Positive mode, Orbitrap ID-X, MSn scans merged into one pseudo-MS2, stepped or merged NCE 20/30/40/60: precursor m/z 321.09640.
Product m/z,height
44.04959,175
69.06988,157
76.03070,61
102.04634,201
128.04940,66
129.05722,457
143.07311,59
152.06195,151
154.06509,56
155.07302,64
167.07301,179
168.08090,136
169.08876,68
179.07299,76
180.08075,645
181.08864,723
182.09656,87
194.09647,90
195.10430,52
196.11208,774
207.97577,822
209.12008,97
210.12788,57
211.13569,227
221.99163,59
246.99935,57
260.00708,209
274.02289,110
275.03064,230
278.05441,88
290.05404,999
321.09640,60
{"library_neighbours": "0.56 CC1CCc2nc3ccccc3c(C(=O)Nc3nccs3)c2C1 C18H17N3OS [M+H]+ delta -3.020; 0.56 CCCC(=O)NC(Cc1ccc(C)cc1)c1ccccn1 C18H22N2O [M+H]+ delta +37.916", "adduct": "[M+H]+", "formula": "C16H21BrN2", "neutral_losses": "CH5N (methylamine) to 290.05404", "class": "Indoles and derivatives / Tryptamines and derivatives", "np_class": "Alkaloids; Tryptophan alkaloids; Simple indole alkaloids", "smiles": "C=CC(C)(C)c1[nH]c2cc(Br)ccc2c1CCNC", "name": "desformylflustrabromine"}
